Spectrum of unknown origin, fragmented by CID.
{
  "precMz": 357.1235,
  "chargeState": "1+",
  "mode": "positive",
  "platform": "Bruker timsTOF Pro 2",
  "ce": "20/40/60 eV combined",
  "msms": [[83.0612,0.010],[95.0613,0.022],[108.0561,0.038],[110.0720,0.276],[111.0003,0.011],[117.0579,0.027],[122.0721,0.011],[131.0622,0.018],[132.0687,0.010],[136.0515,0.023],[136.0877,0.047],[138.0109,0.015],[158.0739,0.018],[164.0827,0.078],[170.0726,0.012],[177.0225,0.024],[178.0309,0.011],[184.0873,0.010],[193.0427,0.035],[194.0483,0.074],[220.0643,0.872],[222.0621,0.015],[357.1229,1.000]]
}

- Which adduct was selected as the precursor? [M+H]+
- Which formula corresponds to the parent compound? C17H17ClN6O
- Structure, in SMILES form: Cn1cc(N2CCC(Nc3ccn(-c4ccccc4Cl)n3)C2=O)cn1
